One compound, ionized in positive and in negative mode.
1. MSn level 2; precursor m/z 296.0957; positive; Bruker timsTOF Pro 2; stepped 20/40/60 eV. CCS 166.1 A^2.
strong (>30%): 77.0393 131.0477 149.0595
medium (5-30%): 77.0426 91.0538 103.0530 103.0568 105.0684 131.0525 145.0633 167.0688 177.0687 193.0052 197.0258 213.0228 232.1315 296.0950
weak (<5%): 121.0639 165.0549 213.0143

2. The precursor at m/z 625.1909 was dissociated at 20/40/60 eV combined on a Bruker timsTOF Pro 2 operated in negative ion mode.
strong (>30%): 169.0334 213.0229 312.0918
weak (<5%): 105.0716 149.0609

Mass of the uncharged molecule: 313.0990 from 296.0957 as [M+H-H2O]+; 313.0991 from 625.1909 as [2M-H]-.
Question: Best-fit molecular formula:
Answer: C14H19NO5S
Question: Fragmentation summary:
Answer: from the [2M-H]- precursor, 312.0918 C14H18NO5S-, 213.0229 C9H9O4S-, 169.0334 C8H9O2S-, 149.0609 C9H9O2-, 105.0716 C8H9-
Question: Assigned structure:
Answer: CCC1(O)CN(S(=O)(=O)c2cc(C(=O)O)c(C)cc2C)C1
Question: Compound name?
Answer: 5-[(3-ethyl-3-hydroxyazetidin-1-yl)sulfonyl]-2,4-dimethylbenzoic acid
